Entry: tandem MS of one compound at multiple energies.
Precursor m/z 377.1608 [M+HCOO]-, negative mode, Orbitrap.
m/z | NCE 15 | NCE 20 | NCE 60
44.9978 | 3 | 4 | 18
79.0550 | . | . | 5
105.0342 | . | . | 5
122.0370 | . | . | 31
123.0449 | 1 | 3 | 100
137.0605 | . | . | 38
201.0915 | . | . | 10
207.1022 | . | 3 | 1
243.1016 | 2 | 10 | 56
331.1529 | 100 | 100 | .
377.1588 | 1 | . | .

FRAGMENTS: 243.1016 C15H15O3-; 137.0605 C8H9O2-; 123.0449 C7H7O2-; 122.0370 C7H6O2-
FORMULA: C19H24O5
SMILES: c1c(C)cc(Oc2cc(C)c(CC(O)C(C)(C)O)c(O)c2)cc1O
